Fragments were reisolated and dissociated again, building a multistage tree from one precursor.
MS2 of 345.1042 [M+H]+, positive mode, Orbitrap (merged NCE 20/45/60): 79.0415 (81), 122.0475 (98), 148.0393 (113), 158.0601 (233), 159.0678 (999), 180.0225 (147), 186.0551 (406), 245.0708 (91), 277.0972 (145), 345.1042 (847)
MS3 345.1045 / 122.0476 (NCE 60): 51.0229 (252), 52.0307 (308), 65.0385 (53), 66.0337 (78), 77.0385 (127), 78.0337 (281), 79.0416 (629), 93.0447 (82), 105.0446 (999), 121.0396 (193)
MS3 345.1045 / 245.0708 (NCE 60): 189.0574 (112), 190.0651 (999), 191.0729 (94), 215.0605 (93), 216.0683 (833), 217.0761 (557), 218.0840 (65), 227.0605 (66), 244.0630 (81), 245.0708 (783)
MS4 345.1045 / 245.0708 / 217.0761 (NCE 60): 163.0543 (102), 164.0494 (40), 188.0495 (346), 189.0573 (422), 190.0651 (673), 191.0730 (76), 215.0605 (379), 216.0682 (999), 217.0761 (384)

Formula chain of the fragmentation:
C18H15F2N2O3+, minus C2H6F2O2 gives C16H9N2O+, minus CO gives C15H9N2+
{"formula": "C18H14F2N2O3", "smiles": "c1ccc(OC(F)F)cc1NC(=O)c1ccnc2ccc(OC)cc12"}
